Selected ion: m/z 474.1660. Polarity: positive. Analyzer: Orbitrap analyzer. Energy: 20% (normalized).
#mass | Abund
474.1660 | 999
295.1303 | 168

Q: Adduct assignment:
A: [M+H]+
Q: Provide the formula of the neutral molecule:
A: C22H19F4N7O
Q: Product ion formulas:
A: 295.1303 C15H15N6O+
Q: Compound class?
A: Pyrazoles
Q: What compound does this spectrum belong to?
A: AD80
Q: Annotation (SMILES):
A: CC(C)n1nc(-c2ccc(NC(=O)Nc3cc(C(F)(F)F)ccc3F)cc2)c2c(N)ncnc21
